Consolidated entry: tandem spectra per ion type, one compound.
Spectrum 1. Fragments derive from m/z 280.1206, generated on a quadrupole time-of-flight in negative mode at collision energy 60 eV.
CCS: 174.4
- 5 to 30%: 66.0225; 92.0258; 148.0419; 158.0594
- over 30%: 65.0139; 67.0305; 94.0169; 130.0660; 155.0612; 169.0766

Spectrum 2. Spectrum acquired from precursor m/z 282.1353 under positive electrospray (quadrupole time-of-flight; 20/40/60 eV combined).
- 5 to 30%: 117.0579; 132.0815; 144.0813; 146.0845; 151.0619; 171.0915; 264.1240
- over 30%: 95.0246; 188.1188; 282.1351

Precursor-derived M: 281.1279 from 280.1206 as [M-H]-; 281.1280 from 282.1353 as [M+H]+.
1. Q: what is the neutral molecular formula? C15H15N5O
2. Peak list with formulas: from the [M-H]- precursor, 169.0766 C11H9N2-; 155.0612 C10H7N2-; 67.0305 C3H3N2-; 66.0225 C3H2N2-; 65.0139 C3HN2-
3. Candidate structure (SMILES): Cc1ccc(-n2cc(NC(=O)c3cc[nH]n3)cn2)c(C)c1
4. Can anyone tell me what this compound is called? N-[1-(2,4-dimethylphenyl)-1H-pyrazol-4-yl]-1H-pyrazole-3-carboxamide
